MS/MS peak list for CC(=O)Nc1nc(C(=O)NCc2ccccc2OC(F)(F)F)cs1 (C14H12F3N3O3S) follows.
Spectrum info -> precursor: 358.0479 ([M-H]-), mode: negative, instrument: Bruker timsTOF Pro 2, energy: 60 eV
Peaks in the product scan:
Intense (> 30 %): [70.9828; 81.9747; 83.0245; 84.9901; 107.0248]
Moderate (5–30 %): [65.0138; 74.9905; 82.0298; 97.9941; 99.0016; 140.9999; 141.0134]
Faint (≤ 5 %): [71.9915; 114.0044; 122.9895; 156.0560]
